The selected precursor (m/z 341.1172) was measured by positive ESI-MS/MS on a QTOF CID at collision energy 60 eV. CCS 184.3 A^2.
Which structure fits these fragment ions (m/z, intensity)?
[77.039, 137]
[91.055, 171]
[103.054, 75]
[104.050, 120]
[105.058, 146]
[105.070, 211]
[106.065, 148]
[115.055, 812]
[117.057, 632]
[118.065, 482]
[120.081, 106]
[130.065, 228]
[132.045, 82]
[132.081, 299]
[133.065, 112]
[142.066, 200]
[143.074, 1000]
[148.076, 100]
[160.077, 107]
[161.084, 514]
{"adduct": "[M+H]+", "formula": "C15H20N2O5S", "fragments": "161.084 C10H11NO+, 143.074 C10H9N+, 132.081 C9H10N+, 130.065 C9H8N+, 118.065 C8H8N+, 117.057 C8H7N+, 115.055 C9H7+, 105.070 C8H9+", "smiles": "CCCN(CC(=O)O)S(=O)(=O)c1ccc2c(c1)CCCC(=O)N2", "name": "2-(N-propyl-2-oxo-2,3,4,5-tetrahydro-1H-1-benzazepine-7-sulfonamido)acetic acid"}
